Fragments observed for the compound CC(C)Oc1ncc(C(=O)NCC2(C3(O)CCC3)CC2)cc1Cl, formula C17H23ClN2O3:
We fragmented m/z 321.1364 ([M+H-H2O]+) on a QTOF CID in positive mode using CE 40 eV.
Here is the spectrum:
72.9846; 3 | 79.0548; 7 [C6H7+] | 91.0549; 8 [C7H7+] | 105.0705; 3 [C8H9+] | 107.0862; 9 [C8H11+] | 127.9906; 15 [C5H3ClNO+] | 155.9854; 100 [C6H3ClNO2+].
CCS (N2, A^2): 182.2
